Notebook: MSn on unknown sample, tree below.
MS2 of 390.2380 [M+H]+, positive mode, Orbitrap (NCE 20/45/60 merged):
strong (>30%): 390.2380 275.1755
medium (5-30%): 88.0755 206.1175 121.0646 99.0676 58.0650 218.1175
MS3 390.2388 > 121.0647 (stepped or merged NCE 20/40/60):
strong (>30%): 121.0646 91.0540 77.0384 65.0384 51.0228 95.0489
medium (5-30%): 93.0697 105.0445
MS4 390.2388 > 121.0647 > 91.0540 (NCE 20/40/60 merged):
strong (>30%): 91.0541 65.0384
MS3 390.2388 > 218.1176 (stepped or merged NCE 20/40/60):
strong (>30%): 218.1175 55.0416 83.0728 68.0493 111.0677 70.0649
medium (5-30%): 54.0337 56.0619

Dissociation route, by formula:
C21H32N3O4+ -(C13H23N3O3)-> C8H9O+ -(CH2O)-> C7H7+
C21H32N3O4+ -(C8H16N2O2)-> C13H16NO2+
FORMULA	C21H31N3O4
NAME	1-(2-METHOXYETHYL)-3-{4-[2-(3-METHYLPHENOXY)ACETYL]-1,4-DIAZEPAN-1-YL}PYRROLIDIN-2-ONE
SMILES	COCCN1CCC(N2CCCN(C(=O)COc3cccc(C)c3)CC2)C1=O
